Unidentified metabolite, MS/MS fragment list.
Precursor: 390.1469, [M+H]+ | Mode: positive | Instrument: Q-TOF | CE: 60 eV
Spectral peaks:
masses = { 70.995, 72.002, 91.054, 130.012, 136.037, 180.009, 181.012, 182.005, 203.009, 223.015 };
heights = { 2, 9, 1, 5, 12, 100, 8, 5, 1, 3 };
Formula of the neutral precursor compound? C17H22F3N3O2S
Which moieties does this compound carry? urea, thiazole, trifluoromethyl
Structure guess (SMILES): N1(C(=O)NC(c2nc(C)cs2)C(F)(F)F)CC2(CCOCC2)C1C1CC1
